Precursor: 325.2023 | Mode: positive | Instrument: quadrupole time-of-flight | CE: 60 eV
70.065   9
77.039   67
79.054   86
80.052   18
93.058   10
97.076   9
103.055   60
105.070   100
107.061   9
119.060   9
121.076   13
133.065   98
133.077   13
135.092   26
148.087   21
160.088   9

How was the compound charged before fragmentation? [M+H]+. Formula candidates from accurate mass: C19H24N4O (0.0 ppm), C16H30F2O2S (+4.8 ppm), C13H26F2N4O3 (-7.0 ppm); 23 CHNOPSFCl formulas within 10 ppm. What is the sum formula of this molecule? C19H24N4O. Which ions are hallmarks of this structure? 77.039 = phenyl. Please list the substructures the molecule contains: amide; tertiary amine; benzene ring; pyridine; piperazine. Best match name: 4-ethyl-N-[5-(4-methylpiperazin-1-yl)pyridin-2-yl]benzamide. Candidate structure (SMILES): N1(C)CCN(c2ccc(NC(=O)c3ccc(CC)cc3)nc2)CC1.
